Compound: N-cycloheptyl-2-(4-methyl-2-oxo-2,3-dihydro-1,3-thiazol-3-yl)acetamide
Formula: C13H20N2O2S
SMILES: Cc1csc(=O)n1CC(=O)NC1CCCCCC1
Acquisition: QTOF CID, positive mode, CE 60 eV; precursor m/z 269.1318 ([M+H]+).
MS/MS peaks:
medium (5-30%) | 128.017 [C5H6NOS+]
tall (>30%) | 73.010 100.022 [C4H6NS+]
CCS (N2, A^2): 164.1
